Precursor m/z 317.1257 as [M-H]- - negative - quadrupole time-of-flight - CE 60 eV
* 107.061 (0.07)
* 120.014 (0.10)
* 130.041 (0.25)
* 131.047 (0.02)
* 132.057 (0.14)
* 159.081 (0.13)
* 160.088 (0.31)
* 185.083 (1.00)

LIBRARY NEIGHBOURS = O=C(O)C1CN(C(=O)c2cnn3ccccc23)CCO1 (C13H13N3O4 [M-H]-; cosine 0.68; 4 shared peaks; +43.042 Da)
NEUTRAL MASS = 318.1328
CANDIDATE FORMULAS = C15H18N4O4 (+0.5 ppm), C8H23FN6O2S2 (+6.9 ppm), C15H19ClN6 (-9.4 ppm); 44 CHNOPSFCl formulas within 10 ppm
FORMULA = C15H18N4O4
RDBE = 9
NAME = 4-{2,5,7-trimethylpyrazolo[1,5-a]pyrimidine-3-carbonyl}morpholine-2-carboxylic acid
SMILES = Cc1cc(C)n2nc(C)c(C(=O)N3CCOC(C(=O)O)C3)c2n1
